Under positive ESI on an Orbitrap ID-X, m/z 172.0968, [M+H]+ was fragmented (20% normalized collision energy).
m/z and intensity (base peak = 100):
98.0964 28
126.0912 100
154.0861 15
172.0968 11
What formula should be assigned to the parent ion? C8H14NO3+. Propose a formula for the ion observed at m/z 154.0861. C8H12NO2+. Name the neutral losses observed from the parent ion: H2O (water) to 154.0861, CH2O2 (formic acid (or H2O + CO)) to 126.0912. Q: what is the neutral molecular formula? C8H13NO3. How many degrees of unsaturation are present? 3. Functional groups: carboxylic acid; lactam. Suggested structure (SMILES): C1CCCCN(CC(=O)O)C1=O.
